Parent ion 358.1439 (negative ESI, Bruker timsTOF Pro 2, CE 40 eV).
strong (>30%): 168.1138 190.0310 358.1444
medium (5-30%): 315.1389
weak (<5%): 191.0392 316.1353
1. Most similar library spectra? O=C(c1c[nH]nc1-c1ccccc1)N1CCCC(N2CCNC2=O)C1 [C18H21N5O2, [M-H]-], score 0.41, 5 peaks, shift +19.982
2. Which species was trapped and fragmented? [M-H]-
3. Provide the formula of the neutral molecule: C18H22ClN5O
4. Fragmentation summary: 316.1353 C16H19ClN5-; 315.1389 C17H20ClN4-; 191.0392 C10H8ClN2-; 168.1138 C8H14N3O-
5. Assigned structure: C1CNC(=O)N1C1CCCN(Cc2c[nH]nc2-c2cccc(Cl)c2)C1
6. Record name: 1-(1-{[3-(3-chlorophenyl)-1H-pyrazol-4-yl]methyl}piperidin-3-yl)imidazolidin-2-one
